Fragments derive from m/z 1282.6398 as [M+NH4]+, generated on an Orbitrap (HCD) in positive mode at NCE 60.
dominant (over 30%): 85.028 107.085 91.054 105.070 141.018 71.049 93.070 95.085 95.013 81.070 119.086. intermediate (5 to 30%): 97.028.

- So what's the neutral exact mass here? 1264.6088
- Can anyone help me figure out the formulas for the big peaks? 141.018 C6H5O4+; 95.085 C7H11+; 95.013 C5H3O2+; 93.070 C7H9+; 91.054 C7H7+; 85.028 C4H5O2+; 81.070 C6H9+; 71.049 C4H7O+
- Which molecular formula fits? C60H96O28
- DBE: 13
- What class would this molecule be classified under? Prenol lipids / Terpene glycosides
- SMILES: CC(=O)OC1C(OC(=O)C(C)C)C2(CO)C(CC1(C)C)C1=CCC3C4(C)CCC(OC5OC(C)C(OC6OC(C(=O)O)C(O)C(OC7OC(CO)C(O)C(O)C7OC7OC(CO)C(O)C(O)C7O)C6O)C(O)C5O)C(C)(C)C4CCC3(C)C1(C)C(O)C2O
